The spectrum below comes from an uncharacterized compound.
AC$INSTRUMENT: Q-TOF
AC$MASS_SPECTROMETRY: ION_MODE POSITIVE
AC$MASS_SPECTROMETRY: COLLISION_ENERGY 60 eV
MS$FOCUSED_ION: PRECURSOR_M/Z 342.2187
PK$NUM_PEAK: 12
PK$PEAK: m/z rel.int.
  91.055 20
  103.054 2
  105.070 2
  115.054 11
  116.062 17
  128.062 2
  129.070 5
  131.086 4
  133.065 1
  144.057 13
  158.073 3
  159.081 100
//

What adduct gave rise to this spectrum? [M+H]+. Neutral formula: C20H27N3O2. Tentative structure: Cc1cc2cc(CN3CCC(N4CCCNC4=O)CC3)oc2cc1C.
